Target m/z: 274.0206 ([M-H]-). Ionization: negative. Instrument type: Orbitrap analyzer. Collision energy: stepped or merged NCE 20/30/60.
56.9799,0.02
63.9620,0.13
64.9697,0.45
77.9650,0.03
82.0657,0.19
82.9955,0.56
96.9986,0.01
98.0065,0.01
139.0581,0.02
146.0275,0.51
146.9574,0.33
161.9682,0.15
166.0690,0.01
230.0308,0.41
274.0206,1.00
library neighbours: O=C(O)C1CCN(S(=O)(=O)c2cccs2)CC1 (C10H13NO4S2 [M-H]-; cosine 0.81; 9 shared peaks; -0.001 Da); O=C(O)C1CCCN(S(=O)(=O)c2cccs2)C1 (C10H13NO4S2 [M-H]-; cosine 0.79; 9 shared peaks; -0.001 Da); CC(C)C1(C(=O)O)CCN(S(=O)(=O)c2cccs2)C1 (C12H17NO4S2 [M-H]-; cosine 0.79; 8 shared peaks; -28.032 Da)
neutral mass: 275.0286
candidate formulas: C12H12Cl2FNO (-0.4 ppm), C10H13NO4S2 (-2.6 ppm), C8H13ClF2NO3P (-4.0 ppm), C8H4F3N5O3 (+4.6 ppm); 19 CHNOPSFCl formulas within 5 ppm
formula: C10H13NO4S2
fragments: 230.0308 C9H12NO2S2-, 146.9574 C4H3O2S2-, 146.0275 C5H8NO2S-, 82.9955 C4H3S-, 64.9697 HO2S-
smiles: O=C(O)C1CCN(S(=O)(=O)c2ccsc2)CC1
